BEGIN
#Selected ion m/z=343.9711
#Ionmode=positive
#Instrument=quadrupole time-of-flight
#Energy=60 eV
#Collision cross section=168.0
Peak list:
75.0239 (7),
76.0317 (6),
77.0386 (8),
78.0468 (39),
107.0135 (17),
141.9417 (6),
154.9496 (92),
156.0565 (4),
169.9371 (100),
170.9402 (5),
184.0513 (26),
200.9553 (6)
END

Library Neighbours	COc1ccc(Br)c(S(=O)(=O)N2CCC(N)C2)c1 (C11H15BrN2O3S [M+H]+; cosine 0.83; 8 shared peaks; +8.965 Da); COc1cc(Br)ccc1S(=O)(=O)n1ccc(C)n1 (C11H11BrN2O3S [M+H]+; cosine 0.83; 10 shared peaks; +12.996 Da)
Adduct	[M+H]+
Neutral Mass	342.9626
Formula	C11H10BrN3O3S
Precursor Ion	C11H11BrN3O3S+
Fragments	154.9496 C6H4Br+; 78.0468 C6H6+; 77.0386 C6H5+
Smiles	COc1ccc(S(=O)(=O)Nc2ncccn2)cc1Br
